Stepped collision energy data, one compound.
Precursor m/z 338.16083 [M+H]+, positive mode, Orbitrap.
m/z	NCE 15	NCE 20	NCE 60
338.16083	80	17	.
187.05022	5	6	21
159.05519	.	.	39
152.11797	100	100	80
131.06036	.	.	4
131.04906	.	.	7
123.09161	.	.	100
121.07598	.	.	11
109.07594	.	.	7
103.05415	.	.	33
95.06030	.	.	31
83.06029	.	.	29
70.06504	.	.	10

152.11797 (C8H14N3+) dominates at low energy and 123.09161 (C7H11N2+) at high energy.
formula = C18H19N5O2
smiles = Cn1ccnc1C1CCN(C(=O)Cc2n[nH]c(=O)c3ccccc23)C1
